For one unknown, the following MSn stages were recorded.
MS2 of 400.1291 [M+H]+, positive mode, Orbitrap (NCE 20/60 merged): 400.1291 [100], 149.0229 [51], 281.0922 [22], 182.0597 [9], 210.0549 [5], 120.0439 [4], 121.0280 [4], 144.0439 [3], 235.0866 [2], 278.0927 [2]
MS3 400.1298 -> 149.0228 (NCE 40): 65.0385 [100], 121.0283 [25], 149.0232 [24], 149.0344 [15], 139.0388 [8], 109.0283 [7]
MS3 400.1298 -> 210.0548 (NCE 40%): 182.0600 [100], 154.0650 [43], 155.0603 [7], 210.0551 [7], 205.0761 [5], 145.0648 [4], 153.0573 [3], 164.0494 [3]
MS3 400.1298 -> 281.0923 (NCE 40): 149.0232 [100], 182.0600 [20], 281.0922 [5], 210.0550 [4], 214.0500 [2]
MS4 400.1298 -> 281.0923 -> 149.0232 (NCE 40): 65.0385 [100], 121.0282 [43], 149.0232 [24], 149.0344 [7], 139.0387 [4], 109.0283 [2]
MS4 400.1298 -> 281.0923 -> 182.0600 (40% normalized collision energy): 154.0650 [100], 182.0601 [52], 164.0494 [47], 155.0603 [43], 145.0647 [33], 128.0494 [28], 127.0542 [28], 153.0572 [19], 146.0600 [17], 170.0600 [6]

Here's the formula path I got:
C23H18N3O4+ -(C15H13N3O)-> C8H5O3+
C23H18N3O4+ -(C10H10N2O2)-> C13H8NO2+
- So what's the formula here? C23H17N3O4
- Deduced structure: c1cc(C(=O)Nc2cccc(-n3c(C)nc4ccccc4c3=O)c2)cc2c1OCO2
